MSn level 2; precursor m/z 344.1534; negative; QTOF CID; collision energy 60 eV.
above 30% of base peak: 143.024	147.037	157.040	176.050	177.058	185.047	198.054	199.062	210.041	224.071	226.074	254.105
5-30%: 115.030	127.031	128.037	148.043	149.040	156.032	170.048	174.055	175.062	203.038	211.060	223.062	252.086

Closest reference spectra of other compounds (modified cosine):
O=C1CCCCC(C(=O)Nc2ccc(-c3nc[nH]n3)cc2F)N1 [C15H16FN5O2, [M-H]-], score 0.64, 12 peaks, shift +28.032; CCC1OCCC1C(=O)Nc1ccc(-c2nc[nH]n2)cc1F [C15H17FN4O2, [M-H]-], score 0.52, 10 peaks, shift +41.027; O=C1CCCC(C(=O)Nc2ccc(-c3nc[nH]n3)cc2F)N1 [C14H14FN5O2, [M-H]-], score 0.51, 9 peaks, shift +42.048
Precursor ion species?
[M-H]-
Exact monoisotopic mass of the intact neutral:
345.1601
Formulas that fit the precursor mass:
C17H20FN5O2 (+1.7 ppm), C9H24FN7O4S (+3.5 ppm), C18H29Cl2NO (-5.6 ppm); 49 CHNOPSFCl formulas within 10 ppm
Which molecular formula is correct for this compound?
C17H20FN5O2
Which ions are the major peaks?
210.041 C10H4N5O-; 199.062 C10H7N4O-; 185.047 C9H5N4O-
Annotated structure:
CCCC(=O)N1CCCC1C(=O)Nc1ccc(-c2nc[nH]n2)cc1F
Name:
1-butanoyl-N-[2-fluoro-4-(1H-1,2,4-triazol-3-yl)phenyl]pyrrolidine-2-carboxamide
